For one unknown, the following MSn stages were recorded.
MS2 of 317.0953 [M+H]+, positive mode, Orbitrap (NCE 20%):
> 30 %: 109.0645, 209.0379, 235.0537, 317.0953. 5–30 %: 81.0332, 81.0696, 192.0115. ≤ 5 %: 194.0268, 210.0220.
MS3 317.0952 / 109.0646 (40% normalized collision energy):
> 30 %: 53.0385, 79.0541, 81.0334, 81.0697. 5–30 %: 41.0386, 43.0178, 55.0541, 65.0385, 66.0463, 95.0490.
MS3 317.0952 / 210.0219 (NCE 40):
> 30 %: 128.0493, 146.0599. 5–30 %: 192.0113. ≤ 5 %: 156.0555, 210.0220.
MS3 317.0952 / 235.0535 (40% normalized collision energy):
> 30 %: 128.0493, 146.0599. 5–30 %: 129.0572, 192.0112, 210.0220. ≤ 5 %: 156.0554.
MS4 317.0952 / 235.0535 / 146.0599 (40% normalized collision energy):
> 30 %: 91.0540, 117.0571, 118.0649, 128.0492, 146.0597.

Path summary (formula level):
C16H17N2O3S+, minus C9H8N2O2S gives C7H9O+
C16H17N2O3S+, minus C5H6O gives C11H11N2O2S+
Q: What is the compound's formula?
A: C16H16N2O3S
Q: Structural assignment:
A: CC(Cc1ccoc1)NS(=O)(=O)c1cccc2cccnc12
